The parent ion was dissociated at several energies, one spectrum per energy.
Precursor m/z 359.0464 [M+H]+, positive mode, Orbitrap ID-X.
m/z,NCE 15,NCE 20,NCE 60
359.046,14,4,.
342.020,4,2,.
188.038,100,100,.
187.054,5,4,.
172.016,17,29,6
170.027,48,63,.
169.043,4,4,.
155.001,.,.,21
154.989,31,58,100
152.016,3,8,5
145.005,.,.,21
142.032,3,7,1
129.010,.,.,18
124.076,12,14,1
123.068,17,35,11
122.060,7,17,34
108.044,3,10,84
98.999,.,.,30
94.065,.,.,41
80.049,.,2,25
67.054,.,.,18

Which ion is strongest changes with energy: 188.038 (C7H10NO3S+) at the low end, 154.989 (C7H4ClO2+) at the high end.
Fragments: 188.038 C7H10NO3S+, 172.016 C7H7ClNO2+, 170.027 C7H8NO2S+, 154.989 C7H4ClO2+, 129.010 C6H6ClO+, 124.076 C7H10NO+, 122.060 C7H8NO+, 108.044 C6H6NO+
Formula: C14H15ClN2O5S
Smiles: NC(=O)C1CCS(=O)(=O)C12CN(C(=O)c1ccc(Cl)c(O)c1)C2
Name: 2-(4-chloro-3-hydroxybenzoyl)-5,5-dioxo-5lambda6-thia-2-azaspiro[3.4]octane-8-carboxamide
